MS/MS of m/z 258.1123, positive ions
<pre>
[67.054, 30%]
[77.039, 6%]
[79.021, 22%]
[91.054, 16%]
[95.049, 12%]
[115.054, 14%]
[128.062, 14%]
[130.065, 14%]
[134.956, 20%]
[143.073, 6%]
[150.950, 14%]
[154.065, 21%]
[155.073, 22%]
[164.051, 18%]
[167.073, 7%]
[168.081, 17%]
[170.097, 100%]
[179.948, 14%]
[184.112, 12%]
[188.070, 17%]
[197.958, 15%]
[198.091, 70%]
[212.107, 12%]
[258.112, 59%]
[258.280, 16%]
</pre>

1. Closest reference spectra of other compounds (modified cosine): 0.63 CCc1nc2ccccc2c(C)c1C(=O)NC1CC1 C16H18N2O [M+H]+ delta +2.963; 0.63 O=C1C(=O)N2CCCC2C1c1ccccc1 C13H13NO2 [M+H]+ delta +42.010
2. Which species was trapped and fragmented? [M+H-H2O]+
3. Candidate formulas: C15H17NO4 (-0.6 ppm), C7H19ClFN5O3 (-1.7 ppm), C8H17N7O2S (-3.1 ppm), C9H18N5O3P (+3.1 ppm); 12 CHNOPSFCl formulas within 5 ppm
4. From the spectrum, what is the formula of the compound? C15H17NO4
5. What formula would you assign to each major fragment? 198.091 C13H12NO+, 170.097 C12H12N+, 67.054 C5H7+
6. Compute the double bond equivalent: 8
7. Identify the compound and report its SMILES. O=Cc1ccc(NC(C=CC=CCO)CC(=O)O)cc1
8. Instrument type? Orbitrap ID-X, MSn scans merged into one pseudo-MS2
9. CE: merged NCE 20/30/40/60
